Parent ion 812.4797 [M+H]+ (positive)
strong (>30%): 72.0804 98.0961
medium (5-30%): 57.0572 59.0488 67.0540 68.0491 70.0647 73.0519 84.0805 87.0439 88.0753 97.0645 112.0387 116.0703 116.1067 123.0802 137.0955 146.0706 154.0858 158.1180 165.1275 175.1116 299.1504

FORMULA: C43H65N5O10
FRAGMENTS: 154.0858 C8H12NO2+, 123.0802 C8H11O+, 116.1067 C6H14NO+, 116.0703 C5H10NO2+, 98.0961 C6H12N+, 88.0753 C4H10NO+, 72.0804 C4H10N+, 59.0488 C3H7O+
SMILES: CCC1OC(=O)C(C)C(=O)C(C)C(OC2OC(C)CC(N(C)C)C2O)C(C)(OC)CC(C)C(=O)C(C)C2N(CCCCn3cnc(-c4cccnc4)c3)C(=O)OC12C
NAME: Telithromycin
INSTRUMENT: Orbitrap ID-X
COLLISION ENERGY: 60% (normalized)
